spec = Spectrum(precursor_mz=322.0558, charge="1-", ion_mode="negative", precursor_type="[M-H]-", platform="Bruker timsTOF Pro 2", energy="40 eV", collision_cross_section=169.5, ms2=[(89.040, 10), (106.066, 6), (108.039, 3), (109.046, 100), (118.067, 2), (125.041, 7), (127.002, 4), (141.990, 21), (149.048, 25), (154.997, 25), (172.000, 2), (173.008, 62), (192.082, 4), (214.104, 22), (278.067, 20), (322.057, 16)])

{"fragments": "173.008 C7H6FO2S-, 154.997 C7H4FOS-, 149.048 C8H7NO2-, 141.990 C6H3FOS-, 109.046 C7H6F-", "formula": "C15H14FNO4S", "rdbe": "9", "smiles": "Cc1cc(C(=O)O)ccc1NS(=O)(=O)c1cccc(F)c1C", "name": "4-(3-fluoro-2-methylbenzenesulfonamido)-3-methylbenzoic acid"}
